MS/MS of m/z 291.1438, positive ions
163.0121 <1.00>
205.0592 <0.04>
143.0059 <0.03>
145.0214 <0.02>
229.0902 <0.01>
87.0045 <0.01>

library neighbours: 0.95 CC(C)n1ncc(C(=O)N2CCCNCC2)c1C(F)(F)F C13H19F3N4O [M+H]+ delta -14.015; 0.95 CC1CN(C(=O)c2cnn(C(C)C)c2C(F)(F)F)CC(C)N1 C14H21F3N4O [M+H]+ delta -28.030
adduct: [M+H]+
formula: C12H17F3N4O
rdbe: 5
smiles: CC(C)n1ncc(C(=O)N2CCNCC2)c1C(F)(F)F
instrument: Bruker timsTOF Pro 2
collision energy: 40 eV
